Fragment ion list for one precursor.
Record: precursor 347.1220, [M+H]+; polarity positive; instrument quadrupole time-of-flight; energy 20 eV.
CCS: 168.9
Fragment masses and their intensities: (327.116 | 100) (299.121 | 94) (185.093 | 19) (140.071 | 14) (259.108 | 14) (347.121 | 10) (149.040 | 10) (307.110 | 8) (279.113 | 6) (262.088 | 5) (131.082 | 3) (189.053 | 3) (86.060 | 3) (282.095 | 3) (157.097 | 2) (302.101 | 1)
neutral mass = 346.1140
fragments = 327.116 C15H17F2N2O4+, 307.110 C15H16FN2O4+, 259.108 C14H15N2O3+, 149.040 C9H6FO+, 140.071 C7H10NO2+
formula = C15H17F3N2O4
smiles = CC(Oc1ccccc1C(F)(F)F)C(=O)N1CCOC(C(N)=O)C1
